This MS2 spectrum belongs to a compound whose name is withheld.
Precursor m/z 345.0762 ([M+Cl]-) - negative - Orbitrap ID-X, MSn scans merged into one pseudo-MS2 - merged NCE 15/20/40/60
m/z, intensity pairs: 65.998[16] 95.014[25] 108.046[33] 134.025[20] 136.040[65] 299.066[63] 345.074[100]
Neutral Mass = 310.1066
Precursor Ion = C16H14ClN4O3-
Fragments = 136.040 C7H6NO2-, 134.025 C7H4NO2-, 108.046 C6H6NO-
Formula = C16H14N4O3
Rdbe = 12
Smiles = O=C(NCc1cnn2ccccc12)Nc1ccc2c(c1)OCO2
